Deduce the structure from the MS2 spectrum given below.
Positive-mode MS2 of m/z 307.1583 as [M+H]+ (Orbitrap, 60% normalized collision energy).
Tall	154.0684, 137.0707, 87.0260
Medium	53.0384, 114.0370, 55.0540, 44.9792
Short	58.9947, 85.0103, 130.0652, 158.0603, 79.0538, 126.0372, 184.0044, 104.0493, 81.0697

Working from [M+H]+: M = 307.1583 - 1.0073 = 306.1510 Da.
Accurate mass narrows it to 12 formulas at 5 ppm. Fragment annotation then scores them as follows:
C15H22N4OS -1.3 ppm, 99%
C12H20F2N4O3 +2.2 ppm, 43%
C17H23ClN2O +3.7 ppm, 45%
C8H19FN10S +3.7 ppm, 65%
C16H23N2O2P +4.3 ppm, 45%
Evidence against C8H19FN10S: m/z 137.0707 is matched only by C7H9N2O+ from C15H22N4OS.
Scoring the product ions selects C15H22N4OS (mass error -1.3 ppm, RDBE 7).
Product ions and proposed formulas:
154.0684 C8H12NS+, loss of C7H11N3O
137.0707 C7H9N2O+, loss of C8H14N2S
114.0370 C5H8NS+, loss of C10H15N3O
Which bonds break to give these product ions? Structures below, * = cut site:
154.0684 *C(C)(C)c1nc(C)c(C)s1
137.0707 *C(=O)c1c(C)nn(C)c1C
114.0370 *c1nc(C)c(C)s1
The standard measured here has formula C15H22N4OS and structure Cc1nc(C(C)(C)NC(=O)c2c(C)nn(C)c2C)sc1C.
